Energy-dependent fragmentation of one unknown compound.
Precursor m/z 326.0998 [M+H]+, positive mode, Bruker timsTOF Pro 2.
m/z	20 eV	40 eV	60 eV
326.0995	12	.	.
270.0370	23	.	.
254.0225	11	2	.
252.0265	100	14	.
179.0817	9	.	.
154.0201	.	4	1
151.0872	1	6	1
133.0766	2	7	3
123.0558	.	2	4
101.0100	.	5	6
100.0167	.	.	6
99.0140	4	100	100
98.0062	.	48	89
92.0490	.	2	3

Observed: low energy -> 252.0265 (C10H10N3OS2+) base peak; high energy -> 99.0140 (C4H5NS+) base peak.
1. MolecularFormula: C14H19N3O2S2
2. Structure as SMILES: CN(Cc1nccs1)c1ccc(S(=O)(=O)C(C)(C)C)nc1
3. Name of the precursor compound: N-methyl-6-(2-methylpropane-2-sulfonyl)-N-[(1,3-thiazol-2-yl)methyl]pyridin-3-amine
